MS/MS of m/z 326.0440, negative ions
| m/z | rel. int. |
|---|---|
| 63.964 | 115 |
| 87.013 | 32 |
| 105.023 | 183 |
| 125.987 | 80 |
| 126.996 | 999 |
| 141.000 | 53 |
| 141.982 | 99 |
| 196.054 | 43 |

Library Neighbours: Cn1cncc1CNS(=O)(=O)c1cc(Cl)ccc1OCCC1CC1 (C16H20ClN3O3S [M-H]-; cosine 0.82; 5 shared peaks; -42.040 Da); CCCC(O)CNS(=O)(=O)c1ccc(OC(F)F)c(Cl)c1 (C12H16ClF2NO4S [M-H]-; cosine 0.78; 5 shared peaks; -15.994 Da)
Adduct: [M-H]-
Formula: C12H16ClF2NO3S
Smiles: CCC(C)(C)NS(=O)(=O)c1ccc(OC(F)F)c(Cl)c1
Name: 3-chloro-4-(difluoromethoxy)-N-(2-methylbutan-2-yl)benzene-1-sulfonamide
Instrument: Bruker timsTOF Pro 2
Collision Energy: 60 eV
Ccs: 167.4
